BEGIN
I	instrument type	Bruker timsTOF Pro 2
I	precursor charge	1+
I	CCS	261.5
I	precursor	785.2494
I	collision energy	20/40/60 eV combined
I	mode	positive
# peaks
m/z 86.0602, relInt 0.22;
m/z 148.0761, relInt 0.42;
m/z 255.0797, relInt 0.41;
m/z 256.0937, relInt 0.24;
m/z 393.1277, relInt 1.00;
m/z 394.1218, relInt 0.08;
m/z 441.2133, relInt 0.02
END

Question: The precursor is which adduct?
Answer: [2M+H]+
Question: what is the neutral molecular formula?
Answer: C19H21FN2O4S
Question: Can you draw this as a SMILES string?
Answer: CC(=O)NCc1ccc(S(=O)(=O)N2CCOCC2c2cccc(F)c2)cc1
